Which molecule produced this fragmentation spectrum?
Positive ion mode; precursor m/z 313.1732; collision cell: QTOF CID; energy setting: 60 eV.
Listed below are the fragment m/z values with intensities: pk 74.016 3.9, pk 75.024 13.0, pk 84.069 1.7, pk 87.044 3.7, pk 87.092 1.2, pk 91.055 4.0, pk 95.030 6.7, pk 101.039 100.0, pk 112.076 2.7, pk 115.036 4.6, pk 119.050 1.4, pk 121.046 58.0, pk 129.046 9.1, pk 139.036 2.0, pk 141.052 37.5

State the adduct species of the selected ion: [M+H]+. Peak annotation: 141.052 C8H7F2+, 115.036 C6H5F2+, 87.044 C4H7O2+. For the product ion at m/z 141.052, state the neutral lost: C8H16N2O2. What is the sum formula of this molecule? C16H22F2N2O2. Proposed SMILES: CC(c1ccc(F)cc1F)N1CCN(CCCC(=O)O)CC1.
